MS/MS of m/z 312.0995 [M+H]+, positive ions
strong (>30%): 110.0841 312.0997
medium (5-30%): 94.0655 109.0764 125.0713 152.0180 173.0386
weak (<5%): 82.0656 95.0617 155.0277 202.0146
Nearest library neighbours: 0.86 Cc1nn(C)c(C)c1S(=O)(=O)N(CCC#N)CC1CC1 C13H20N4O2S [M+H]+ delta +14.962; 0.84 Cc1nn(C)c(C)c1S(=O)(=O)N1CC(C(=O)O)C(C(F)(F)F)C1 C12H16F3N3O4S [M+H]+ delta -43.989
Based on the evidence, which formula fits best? C11H16F3N3O2S
Name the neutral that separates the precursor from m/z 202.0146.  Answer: C6H10N2
What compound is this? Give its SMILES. Cc1nn(C)c(C)c1S(=O)(=O)N1CCCC1C(F)(F)F
Best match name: 1,3,5-trimethyl-4-{[2-(trifluoromethyl)pyrrolidin-1-yl]sulfonyl}-1H-pyrazole
Instrument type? Bruker timsTOF Pro 2
CE: 20/40/60 eV combined
Collision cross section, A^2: 159.3
